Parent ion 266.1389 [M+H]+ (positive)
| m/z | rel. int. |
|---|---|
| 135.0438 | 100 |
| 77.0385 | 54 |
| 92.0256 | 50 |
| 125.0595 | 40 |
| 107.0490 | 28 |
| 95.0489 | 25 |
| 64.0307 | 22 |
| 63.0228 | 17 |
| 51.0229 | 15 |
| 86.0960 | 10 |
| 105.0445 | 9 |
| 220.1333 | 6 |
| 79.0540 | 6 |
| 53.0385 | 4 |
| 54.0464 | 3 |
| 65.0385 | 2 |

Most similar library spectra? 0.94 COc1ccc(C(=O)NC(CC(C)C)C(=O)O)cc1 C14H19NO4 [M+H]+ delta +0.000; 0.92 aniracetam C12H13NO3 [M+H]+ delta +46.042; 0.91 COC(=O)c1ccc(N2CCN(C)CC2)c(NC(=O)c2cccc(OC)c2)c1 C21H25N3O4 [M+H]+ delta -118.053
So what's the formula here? C14H19NO4
Q: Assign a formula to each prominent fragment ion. 135.0438 C8H7O2+, 125.0595 C7H9O2+, 107.0490 C7H7O+, 95.0489 C6H7O+, 92.0256 C6H4O+, 77.0385 C6H5+, 64.0307 C5H4+, 63.0228 C5H3+
Peaks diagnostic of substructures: 135.0438 = methylenedioxybenzyl or methoxybenzoyl; 86.0960 = leucine/isoleucine immonium; 77.0385 = phenyl
Known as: N-(3-methoxybenzoyl)leucine
Give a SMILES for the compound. CC(C)CC(NC(=O)c1cccc(OC)c1)C(=O)O
Instrument: Orbitrap ID-X, MSn scans merged into one pseudo-MS2
Which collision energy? merged NCE 20/30/40/60
